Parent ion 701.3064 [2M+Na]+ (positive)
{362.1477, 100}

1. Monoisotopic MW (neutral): 339.1583
2. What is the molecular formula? C19H21N3O3
3. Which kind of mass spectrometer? Bruker timsTOF Pro 2
4. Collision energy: stepped 20/40/60 eV
5. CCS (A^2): 258.6
